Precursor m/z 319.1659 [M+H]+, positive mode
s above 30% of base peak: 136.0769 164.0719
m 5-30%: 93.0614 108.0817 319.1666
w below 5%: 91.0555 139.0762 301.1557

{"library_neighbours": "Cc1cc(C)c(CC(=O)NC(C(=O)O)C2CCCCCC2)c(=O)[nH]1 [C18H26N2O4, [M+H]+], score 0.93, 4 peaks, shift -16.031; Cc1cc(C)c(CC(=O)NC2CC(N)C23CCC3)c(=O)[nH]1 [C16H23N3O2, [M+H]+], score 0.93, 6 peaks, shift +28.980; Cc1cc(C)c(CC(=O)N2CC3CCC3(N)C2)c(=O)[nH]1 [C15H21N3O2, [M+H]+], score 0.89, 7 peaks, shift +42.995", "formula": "C17H22N2O4", "smiles": "Cc1cc(C)c(CC(=O)NC2CC3CC(C(=O)O)CC32)c(=O)[nH]1", "instrument": "Bruker timsTOF Pro 2", "collision_energy": "stepped 20/40/60 eV", "ccs": "175.7"}
